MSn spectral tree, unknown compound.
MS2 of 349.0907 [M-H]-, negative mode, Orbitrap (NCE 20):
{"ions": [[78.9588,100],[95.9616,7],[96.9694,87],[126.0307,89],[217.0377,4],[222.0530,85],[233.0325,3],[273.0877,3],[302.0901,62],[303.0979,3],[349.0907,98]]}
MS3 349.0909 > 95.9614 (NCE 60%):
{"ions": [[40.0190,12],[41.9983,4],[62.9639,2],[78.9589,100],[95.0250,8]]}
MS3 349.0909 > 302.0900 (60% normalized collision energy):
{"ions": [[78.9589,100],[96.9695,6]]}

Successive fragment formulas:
C11H18N4O7P- -(C11H17N4O3)-> HO4P-
C11H18N4O7P- -(HNO2)-> C11H17N3O5P-
- What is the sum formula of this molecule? C11H19N4O7P
- Suggested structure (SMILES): Cc1ncc([N+](=O)[O-])n1CC(CN1CCOCC1)OP(=O)(O)O
- Compound: Dextrorotation nimorazole phosphate ester
